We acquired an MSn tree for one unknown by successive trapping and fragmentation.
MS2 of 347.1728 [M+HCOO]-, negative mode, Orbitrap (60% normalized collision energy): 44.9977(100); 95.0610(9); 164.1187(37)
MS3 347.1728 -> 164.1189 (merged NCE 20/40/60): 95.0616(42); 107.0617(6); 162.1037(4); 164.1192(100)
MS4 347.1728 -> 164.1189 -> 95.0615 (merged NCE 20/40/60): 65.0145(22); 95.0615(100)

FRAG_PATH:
C17H23N4O4- -(C8H9NO4)-> C9H14N3- -(C4H7N)-> C5H7N2-
1. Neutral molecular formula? C16H22N4O2
2. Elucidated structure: Cc1cc(C2CCCN(C(=O)NCCc3ccco3)C2)n[nH]1
